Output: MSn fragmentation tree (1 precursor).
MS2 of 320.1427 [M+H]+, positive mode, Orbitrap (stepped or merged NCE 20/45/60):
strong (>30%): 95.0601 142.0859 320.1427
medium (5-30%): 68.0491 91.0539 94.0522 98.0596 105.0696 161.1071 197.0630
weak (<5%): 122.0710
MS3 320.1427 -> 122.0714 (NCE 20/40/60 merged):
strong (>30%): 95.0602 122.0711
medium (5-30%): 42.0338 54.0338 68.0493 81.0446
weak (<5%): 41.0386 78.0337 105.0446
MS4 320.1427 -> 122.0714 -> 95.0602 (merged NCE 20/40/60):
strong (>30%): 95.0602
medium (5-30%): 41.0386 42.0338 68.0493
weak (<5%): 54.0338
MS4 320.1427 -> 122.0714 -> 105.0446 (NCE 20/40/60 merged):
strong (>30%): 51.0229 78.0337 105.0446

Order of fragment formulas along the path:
C16H22N3O2S+ -(C10H14O2S)-> C6H8N3+ -(CHN)-> C5H7N2+
C16H22N3O2S+ -(C10H14O2S)-> C6H8N3+ -(H3N)-> C6H5N2+
- What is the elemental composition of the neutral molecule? C16H21N3O2S
- 2D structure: CC(C)(C)c1ccc(S(=O)(=O)N2CCc3nc[nH]c3C2)cc1
